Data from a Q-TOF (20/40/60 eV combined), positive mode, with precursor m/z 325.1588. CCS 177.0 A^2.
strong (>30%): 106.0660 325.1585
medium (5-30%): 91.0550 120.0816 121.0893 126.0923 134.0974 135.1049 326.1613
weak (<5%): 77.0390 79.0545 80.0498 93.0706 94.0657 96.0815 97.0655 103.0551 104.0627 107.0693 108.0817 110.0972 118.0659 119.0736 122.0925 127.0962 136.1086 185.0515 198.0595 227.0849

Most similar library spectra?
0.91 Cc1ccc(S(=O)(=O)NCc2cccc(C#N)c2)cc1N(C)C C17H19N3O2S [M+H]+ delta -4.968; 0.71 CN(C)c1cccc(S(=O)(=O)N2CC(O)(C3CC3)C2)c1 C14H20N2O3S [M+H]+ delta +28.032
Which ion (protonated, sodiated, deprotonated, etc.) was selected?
[M+H]+
Which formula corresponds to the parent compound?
C16H24N2O3S
Can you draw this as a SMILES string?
Cc1ccc(S(=O)(=O)N2CCC3(CCOC3)C2)cc1N(C)C
